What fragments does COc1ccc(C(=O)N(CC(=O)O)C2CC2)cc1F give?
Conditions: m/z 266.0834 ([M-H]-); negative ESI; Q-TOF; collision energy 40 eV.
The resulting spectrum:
strong (>30%): 110.0176 178.0315
medium (5-30%): 124.0339 125.0409 130.0298 137.0413 138.0127 149.0283 152.0289 166.0312 178.0677 192.0471
weak (<5%): 105.0345 151.0564 164.0151 164.0528 165.0358 177.0214 190.0303 206.0634
Ion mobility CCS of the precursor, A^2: 163.3
